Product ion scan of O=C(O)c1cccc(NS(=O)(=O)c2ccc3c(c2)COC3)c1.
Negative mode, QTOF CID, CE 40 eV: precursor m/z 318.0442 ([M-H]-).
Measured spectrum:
{"peaks": [[183.012, 100, "C8H7O3S-"], [92.051, 83, "C6H6N-"], [274.055, 46, "C14H12NO3S-"], [318.044, 46, "C15H12NO5S-"], [91.043, 40, "C6H5N-"], [119.050, 33, "C8H7O-"], [182.097, 32], [180.082, 31], [272.039, 22, "C14H10NO3S-"], [245.052, 21, "C13H11NO2S-"], [154.010, 19, "C7H6O2S-"], [136.040, 17, "C7H6NO2-"], [198.023, 17, "C8H8NO3S-"], [181.090, 15], [208.077, 11], [246.059, 11, "C13H12NO2S-"], [316.027, 11], [155.004, 9, "C6H5NO2S-"], [210.092, 8], [180.997, 6, "C8H5O3S-"]]}
CCS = 172.5
